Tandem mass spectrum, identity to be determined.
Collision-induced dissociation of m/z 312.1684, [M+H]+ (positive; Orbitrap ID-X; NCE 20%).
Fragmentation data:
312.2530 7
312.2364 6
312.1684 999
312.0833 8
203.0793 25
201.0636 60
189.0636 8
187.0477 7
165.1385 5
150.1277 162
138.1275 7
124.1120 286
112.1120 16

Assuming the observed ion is [M+H]+, M is 312.1684 - 1.0073 = 311.1611 Da.
5 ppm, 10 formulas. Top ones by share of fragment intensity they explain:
C16H20F3N3 +0.6 ppm, 100%
C14H17N9 +1.4 ppm, 100%
C11H18FN9O -2.3 ppm, 83%
C13H22ClN7 -4.5 ppm, 83%
Coverage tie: C16H20F3N3 and C14H17N9. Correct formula C16H20F3N3, mass error +0.6 ppm, RDBE 7.
Formulas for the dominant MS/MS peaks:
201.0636 C9H8F3N2+, loss of C7H13N
150.1277 C10H16N+, loss of C6H5F3N2
124.1120 C8H14N+, loss of C8H7F3N2
Pieces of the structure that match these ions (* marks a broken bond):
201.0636 *C1CN(c2ncccc2C(F)(F)F)C1
150.1277 *CC(C*)N1CC2CCCC2C1
124.1120 *C(*)N1CC2CCCC2C1
Formula C16H20F3N3 - structure FC(F)(F)c1cccnc1N1CC(N2CC3CCCC3C2)C1.
